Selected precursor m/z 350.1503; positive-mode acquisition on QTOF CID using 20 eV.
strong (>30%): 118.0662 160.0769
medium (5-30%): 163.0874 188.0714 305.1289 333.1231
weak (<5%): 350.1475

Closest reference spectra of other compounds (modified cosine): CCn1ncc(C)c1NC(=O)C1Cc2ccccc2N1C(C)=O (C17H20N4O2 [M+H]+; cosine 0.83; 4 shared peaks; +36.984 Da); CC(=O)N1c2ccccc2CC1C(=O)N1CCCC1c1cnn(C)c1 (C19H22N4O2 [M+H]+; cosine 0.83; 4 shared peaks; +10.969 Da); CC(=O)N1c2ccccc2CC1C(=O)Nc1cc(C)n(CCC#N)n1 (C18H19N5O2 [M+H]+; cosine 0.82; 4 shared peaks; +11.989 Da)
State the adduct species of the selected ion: [M+H]+
Neutral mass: 349.1426
Neutral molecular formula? C20H19N3O3
Putative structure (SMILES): O=C(Cc1c[nH]c2cccc(OC)c12)N1c2ccccc2CC1C(N)=O
